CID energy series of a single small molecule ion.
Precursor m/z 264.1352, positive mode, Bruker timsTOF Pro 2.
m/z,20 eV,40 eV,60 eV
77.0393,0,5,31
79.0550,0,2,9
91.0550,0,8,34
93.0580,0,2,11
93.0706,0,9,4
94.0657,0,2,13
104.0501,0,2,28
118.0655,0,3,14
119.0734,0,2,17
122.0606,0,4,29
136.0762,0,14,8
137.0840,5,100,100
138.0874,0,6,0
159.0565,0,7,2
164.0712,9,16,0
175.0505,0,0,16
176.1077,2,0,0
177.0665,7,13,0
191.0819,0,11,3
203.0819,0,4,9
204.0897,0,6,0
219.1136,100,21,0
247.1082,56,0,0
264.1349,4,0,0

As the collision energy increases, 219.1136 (C12H15N2O2+) gives way to 137.0840 (C8H11NO+) as the dominant ion.
Adduct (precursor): [M+H]+
Assign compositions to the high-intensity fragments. 247.1082 C13H15N2O3+, 219.1136 C12H15N2O2+, 191.0819 C10H11N2O2+, 177.0665 C9H9N2O2+, 175.0505 C9H7N2O2+, 164.0712 C9H10NO2+, 137.0840 C8H11NO+, 136.0762 C8H10NO+
Molecular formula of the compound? C13H17N3O3
Which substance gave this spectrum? N-(1-carbamoylcyclopropyl)-2-hydroxy-6-(propan-2-yl)pyridine-4-carboxamide
Proposed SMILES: CC(C)c1cc(C(=O)NC2(C(N)=O)CC2)cc(O)n1
